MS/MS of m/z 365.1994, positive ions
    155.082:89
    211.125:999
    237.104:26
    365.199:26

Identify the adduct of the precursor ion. [M+H]+. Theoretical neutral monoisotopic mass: 364.1911. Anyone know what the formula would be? C18H25FN4O3. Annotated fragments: 211.125 C11H16FN2O+, 155.082 C7H11N2O2+. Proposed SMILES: COc1cc(N2CCN(C(=O)NC3C(=O)NCCC3C)CC2)ccc1F. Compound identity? 4-(4-fluoro-3-methoxyphenyl)-N-(4-methyl-2-oxopiperidin-3-yl)piperazine-1-carboxamide. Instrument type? Bruker timsTOF Pro 2. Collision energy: 20 eV. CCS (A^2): 186.8.
